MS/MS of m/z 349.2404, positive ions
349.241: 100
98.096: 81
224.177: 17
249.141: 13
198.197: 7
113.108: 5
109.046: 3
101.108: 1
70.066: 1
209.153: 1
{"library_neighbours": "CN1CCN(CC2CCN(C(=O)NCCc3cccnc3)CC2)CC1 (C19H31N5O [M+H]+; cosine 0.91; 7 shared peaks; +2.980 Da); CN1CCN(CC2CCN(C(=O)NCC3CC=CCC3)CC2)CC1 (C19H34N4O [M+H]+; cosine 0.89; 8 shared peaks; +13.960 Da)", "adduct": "[M+H]+", "candidate_formulas": "C18H36O4S (-0.9 ppm), C19H29FN4O (+1.7 ppm), C18H34ClFN2O (-3.6 ppm), C14H32N6O2S (+6.8 ppm); 20 CHNOPSFCl formulas within 10 ppm", "formula": "C19H29FN4O", "fragments": "249.141 C14H18FN2O+; 224.177 C12H22N3O+; 98.096 C6H12N+", "rdbe": "7", "smiles": "CN1CCN(CC2CCN(C(=O)NCc3cccc(F)c3)CC2)CC1", "name": "N-[(3-fluorophenyl)methyl]-4-[(4-methylpiperazin-1-yl)methyl]piperidine-1-carboxamide", "instrument": "Bruker timsTOF Pro 2", "collision_energy": "stepped 20/40/60 eV", "ccs": "175.1"}
